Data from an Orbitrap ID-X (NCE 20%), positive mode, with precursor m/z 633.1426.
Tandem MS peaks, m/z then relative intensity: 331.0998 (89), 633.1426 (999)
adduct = [M+Na]+
formula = C27H30O16
fragments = 331.0998 C12H20NaO9+
np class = Shikimates and Phenylpropanoids > Flavonoids
groups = phenol; alcohol; glycoside; benzene ring
smiles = CC1OC(OCC2OC(Oc3c(-c4ccc(O)c(O)c4)oc4cc(O)cc(O)c4c3=O)C(O)C(O)C2O)C(O)C(O)C1O
reported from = Hypericum perforatum, Styphnolobium japonicum and 668 more
